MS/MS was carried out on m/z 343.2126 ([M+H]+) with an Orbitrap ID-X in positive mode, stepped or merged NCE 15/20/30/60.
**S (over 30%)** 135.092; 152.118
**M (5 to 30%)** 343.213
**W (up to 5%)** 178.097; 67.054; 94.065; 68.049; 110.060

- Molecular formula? C19H26N4O2
- Calc. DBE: 9
- Putative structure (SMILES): c1c(CNC(=O)Nc2ccc(OCCCC)cc2)nn(C)c1C1CC1
